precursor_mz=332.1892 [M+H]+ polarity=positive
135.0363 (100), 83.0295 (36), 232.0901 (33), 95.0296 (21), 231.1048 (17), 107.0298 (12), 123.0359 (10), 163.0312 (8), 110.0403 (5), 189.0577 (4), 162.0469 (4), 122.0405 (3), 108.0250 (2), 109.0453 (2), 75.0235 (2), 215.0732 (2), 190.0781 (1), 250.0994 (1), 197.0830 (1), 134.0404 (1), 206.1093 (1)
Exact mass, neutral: 331.1808. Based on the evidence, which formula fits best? C17H22FN5O. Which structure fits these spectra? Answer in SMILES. CC(C)c1nc(C(=O)N2CCCNCC2)nn1-c1ccccc1F. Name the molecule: 1-[1-(2-fluorophenyl)-5-(propan-2-yl)-1H-1,2,4-triazole-3-carbonyl]-1,4-diazepane. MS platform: Bruker timsTOF Pro 2. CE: 60 eV. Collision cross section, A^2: 179.8.
